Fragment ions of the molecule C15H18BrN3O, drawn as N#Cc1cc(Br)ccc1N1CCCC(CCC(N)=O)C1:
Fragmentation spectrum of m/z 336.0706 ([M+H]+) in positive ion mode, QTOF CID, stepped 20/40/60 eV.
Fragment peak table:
95.086 56 [C7H11+]
123.081 35 [C8H11O+]
130.052 39 [C8H6N2+]
154.066 47 [C11H8N+]
168.068 47 [C11H8N2+]
181.077 118 [C12H9N2+]
195.093 159 [C13H11N2+]
196.099 123 [C13H12N2+]
206.957 53 [C8H4BrN2+]
208.971 77 [C8H6BrN2+]
258.987 81 [C12H8BrN2+]
259.995 137 [C12H9BrN2+]
275.018 999 [C13H12BrN2+]
319.044 317 [C15H16BrN2O+]
336.071 251 [C15H19BrN3O+]
CCS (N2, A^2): 167.1
